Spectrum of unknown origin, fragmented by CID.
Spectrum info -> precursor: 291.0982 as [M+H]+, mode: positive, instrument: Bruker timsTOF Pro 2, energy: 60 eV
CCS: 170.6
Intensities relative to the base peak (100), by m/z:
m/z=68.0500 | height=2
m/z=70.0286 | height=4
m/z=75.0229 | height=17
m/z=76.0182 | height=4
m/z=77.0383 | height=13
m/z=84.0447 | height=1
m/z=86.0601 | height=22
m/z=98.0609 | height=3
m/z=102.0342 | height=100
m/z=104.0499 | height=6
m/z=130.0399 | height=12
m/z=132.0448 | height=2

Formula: C14H14N2O5
Groups: carboxylic acid; amide; nitrile; benzene ring; morpholine
Smiles: N#Cc1ccc(OCC(=O)N2CCOC(C(=O)O)C2)cc1
